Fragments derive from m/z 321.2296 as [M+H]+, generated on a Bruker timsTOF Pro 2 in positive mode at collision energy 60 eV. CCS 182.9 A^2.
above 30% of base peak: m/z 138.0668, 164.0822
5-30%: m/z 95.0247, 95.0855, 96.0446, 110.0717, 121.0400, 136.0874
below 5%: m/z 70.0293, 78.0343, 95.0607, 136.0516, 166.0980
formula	C17H28N4O2
smiles	CCOc1ccnc(N2CCN(CC3CCC(C)(C)O3)CC2)n1
